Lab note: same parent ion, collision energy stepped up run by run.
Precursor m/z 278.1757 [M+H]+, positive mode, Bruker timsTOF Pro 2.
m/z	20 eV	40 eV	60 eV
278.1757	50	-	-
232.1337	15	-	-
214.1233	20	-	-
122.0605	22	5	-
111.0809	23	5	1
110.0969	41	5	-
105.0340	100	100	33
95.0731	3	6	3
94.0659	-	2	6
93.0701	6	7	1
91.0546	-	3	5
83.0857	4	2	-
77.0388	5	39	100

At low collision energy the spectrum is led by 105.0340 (C7H5O+); at high energy, 77.0388 (C6H5+) takes over.
{"fragments": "232.1337 C14H18NO2+; 214.1233 C14H16NO+; 122.0605 C7H8NO+; 111.0809 C7H11O+; 110.0969 C7H12N+; 105.0340 C7H5O+; 77.0388 C6H5+", "formula": "C16H23NO3", "smiles": "CCOC1CC(CO)(NC(=O)c2ccccc2)C1(C)C"}
